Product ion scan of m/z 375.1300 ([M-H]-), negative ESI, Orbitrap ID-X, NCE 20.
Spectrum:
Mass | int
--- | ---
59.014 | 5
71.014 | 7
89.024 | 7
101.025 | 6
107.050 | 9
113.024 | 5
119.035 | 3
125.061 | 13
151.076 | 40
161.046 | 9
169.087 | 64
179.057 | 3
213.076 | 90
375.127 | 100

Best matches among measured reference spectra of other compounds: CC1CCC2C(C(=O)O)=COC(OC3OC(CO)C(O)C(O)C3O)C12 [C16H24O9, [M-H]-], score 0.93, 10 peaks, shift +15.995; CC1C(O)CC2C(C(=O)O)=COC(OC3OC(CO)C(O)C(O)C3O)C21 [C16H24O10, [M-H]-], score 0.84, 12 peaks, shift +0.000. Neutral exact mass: 376.1369. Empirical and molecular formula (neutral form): C16H24O10. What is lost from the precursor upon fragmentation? C6H10O5 (an anhydrohexose) to 213.076. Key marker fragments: 113.024 = hexuronic-acid or hexose ring fragment; 59.014 = acetate or sugar cross-ring ion. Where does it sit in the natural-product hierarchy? Terpenoids; Monoterpenoids. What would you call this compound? Mussaenosidic acid. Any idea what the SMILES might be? CC1(O)CCC2C(C(=O)O)=COC(OC3OC(CO)C(O)C(O)C3O)C21.
